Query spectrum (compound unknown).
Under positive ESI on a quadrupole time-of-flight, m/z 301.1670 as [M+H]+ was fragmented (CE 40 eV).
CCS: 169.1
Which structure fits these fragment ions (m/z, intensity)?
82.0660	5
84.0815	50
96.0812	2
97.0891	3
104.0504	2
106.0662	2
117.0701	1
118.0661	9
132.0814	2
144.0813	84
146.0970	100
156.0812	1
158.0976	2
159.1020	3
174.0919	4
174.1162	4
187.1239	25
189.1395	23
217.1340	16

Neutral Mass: 300.1586
Precursor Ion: C16H21N4O2+
Diagnostic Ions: 84.0815 = tetrahydropyridinium (piperidine type)
Formula: C16H20N4O2
Rdbe: 9
Groups: lactam; tertiary amine; benzene ring
Smiles: Cc1nnc(CN(C)C2CCCN(c3ccccc3)C2=O)o1
